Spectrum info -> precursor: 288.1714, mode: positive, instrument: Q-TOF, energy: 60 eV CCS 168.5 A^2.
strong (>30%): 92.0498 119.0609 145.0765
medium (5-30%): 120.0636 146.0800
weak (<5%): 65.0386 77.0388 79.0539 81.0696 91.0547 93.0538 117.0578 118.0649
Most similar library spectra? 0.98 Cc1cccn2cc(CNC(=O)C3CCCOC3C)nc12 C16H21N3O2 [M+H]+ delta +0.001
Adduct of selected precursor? [M+H]+
Exact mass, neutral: 287.1634
What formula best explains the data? C16H21N3O2
Which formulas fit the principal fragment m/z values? 145.0765 C9H9N2+, 119.0609 C7H7N2+, 92.0498 C6H6N+, 81.0696 C6H9+, 79.0539 C6H7+
Detected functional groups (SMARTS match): amide; alcohol; pyridine; imidazole
Annotation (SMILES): Cc1cccn2cc(CNC(=O)C(C)(O)C3CCC3)nc12
So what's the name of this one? 2-cyclobutyl-2-hydroxy-N-({8-methylimidazo[1,2-a]pyridin-2-yl}methyl)propanamide
